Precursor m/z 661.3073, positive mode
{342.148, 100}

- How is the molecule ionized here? [2M+Na]+
- Which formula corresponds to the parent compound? C18H22FNO3
- Composition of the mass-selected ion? C36H44F2N2NaO6+
- Annotate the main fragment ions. 342.148 C18H22FNNaO3+
- MS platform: Bruker timsTOF Pro 2
- CE: stepped 20/40/60 eV
- CCS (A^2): 259.2
